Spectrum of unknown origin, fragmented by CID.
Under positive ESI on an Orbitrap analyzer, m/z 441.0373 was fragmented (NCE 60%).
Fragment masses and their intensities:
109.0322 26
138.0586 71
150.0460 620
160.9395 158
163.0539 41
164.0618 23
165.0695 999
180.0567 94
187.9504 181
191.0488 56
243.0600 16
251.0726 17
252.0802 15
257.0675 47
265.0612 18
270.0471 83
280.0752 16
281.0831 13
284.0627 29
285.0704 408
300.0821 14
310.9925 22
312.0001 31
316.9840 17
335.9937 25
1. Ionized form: [M+H]+
2. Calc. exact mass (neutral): 440.0296
3. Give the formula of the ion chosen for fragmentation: C17H16BrF2N4O3+
4. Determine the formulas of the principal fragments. 187.9504 C6H4BrFN+; 180.0567 C8H7FN3O+
5. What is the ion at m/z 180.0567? C8H7FN3O+
6. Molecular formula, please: C17H15BrF2N4O3
7. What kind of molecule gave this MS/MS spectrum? Benzene and substituted derivatives / Benzoic acids and derivatives
8. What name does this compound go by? Binimetinib
9. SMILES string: Cn1cnc2c(F)c(Nc3ccc(Br)cc3F)c(C(=O)NOCCO)cc21
